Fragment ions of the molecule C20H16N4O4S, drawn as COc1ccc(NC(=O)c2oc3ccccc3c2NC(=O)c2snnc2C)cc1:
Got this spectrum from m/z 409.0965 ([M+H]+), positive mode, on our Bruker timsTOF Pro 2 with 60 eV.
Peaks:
70.9954   6.2, 77.0391   6.1, 95.0499   8.8, 98.9903   20.8, 102.0343   22.4, 104.0500   10.9, 115.0546   14.8, 122.0604   50.6, 124.0759   6.8, 130.0307   71.0, 132.0447   9.2, 160.0389   7.3, 168.0446   6.7, 169.0524   15.7, 170.0601   36.8, 171.0678   26.7, 172.0398   6.3, 186.0189   100.0, 199.0628   21.5, 202.0326   16.6
